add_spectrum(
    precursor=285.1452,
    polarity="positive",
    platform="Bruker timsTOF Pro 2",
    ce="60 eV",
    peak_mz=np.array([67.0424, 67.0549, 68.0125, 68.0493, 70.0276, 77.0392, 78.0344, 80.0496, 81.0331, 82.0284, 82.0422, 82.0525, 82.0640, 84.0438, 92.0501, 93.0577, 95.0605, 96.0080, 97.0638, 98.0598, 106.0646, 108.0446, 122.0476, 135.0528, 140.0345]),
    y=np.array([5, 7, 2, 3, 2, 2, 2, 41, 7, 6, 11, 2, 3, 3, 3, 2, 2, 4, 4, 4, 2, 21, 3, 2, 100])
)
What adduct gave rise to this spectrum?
[M+H]+
Monoisotopic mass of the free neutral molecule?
284.1372
Formula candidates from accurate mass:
C19H18F2 (+0.9 ppm), C13H20N2O5 (+2.5 ppm), C8H21ClN6O3 (+5.5 ppm), C11H17FN6O2 (-6.3 ppm); 23 CHNOPSFCl formulas within 10 ppm
Which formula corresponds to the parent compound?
C13H20N2O5
Annotated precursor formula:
C13H21N2O5+
Write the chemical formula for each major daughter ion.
140.0345 C6H6NO3+; 108.0446 C6H6NO+; 82.0422 C5H6O+; 82.0284 C4H4NO+; 81.0331 C5H5O+; 80.0496 C5H6N+; 67.0549 C5H7+; 67.0424 C4H5N+
Which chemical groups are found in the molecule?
amide, methoxy, pyrrolidine
Proposed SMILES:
COCc1cc(C(=O)N2CC(OC)CC2COC)no1
